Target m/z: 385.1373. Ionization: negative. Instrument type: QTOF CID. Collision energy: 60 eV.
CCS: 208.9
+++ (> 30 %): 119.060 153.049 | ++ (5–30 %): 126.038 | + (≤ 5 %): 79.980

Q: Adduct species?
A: [M-H]-
Q: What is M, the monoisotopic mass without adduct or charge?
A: 386.1446
Q: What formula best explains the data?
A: C16H26N4O3S2
Q: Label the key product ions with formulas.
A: 153.049 C7H9N2S-, 126.038 C6H8NS-, 79.980 H2NO2S-
Q: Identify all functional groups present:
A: sulfonamide, urea, piperidine, thiazole
Q: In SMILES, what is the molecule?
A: CCCS(=O)(=O)N1CCC(NC(=O)Nc2nc3c(s2)CCCC3)CC1
